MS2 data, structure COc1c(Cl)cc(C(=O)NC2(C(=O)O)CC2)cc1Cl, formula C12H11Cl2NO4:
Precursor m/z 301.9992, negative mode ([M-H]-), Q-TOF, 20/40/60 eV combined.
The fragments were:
301.9991 Th / 1.00
258.0096 Th / 0.57
242.9862 Th / 0.04
241.9775 Th / 0.07
228.9706 Th / 0.16
213.9470 Th / 0.73
207.0098 Th / 0.03
187.9434 Th / 0.03
174.9722 Th / 0.29
173.9643 Th / 0.02
159.9488 Th / 0.05
158.9411 Th / 0.03
144.9616 Th / 0.15
Ion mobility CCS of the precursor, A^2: 168.5
